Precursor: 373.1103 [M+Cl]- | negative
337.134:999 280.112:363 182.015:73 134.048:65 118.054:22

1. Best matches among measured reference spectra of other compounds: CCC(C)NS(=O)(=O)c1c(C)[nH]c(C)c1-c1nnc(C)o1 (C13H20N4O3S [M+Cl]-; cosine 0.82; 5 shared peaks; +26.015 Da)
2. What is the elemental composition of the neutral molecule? C15H22N4O3S
3. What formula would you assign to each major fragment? 337.134 C15H21N4O3S-
4. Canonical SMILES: Cc1nnc(-c2c(C)[nH]c(C)c2S(=O)(=O)N2CCCC(C)C2)o1
5. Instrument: Orbitrap ID-X, MSn scans merged into one pseudo-MS2
6. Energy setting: merged NCE 15/20/40/60
